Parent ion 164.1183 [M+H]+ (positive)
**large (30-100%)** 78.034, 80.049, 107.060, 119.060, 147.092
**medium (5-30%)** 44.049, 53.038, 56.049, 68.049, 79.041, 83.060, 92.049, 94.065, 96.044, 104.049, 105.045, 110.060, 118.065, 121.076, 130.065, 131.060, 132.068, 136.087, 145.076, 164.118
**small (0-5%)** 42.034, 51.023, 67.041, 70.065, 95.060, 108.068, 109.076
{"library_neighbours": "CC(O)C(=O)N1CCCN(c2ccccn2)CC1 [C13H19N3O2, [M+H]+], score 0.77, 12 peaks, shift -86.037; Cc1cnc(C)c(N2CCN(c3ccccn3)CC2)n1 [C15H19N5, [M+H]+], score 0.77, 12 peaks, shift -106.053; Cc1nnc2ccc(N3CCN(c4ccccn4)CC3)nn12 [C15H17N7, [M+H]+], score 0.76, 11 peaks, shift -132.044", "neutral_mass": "163.1109", "formula": "C9H13N3", "fragments": "119.060 C7H7N2+; 107.060 C6H7N2+; 78.034 C5H4N+", "groups": "primary amine, pyridine, pyrrolidine", "smiles": "NC1CCN(c2cccnc2)C1", "instrument": "Orbitrap ID-X", "collision_energy": "60% (normalized)"}
